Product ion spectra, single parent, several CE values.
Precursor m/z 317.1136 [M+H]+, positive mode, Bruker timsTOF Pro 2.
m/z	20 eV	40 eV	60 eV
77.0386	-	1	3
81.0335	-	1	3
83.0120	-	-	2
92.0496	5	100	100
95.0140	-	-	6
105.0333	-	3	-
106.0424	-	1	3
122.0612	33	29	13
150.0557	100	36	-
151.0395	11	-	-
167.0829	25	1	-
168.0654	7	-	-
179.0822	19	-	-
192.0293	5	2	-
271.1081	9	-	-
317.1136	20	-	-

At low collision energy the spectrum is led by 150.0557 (C8H8NO2+); at high energy, 92.0496 (C6H6N+) takes over.
What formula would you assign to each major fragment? 179.0822 C9H11N2O2+; 167.0829 C8H11N2O2+; 151.0395 C8H7O3+; 150.0557 C8H8NO2+; 122.0612 C7H8NO+; 92.0496 C6H6N+. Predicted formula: C16H16N2O5. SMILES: COc1cc(C)cnc1C(=O)N1CCc2occc2C1C(=O)O.
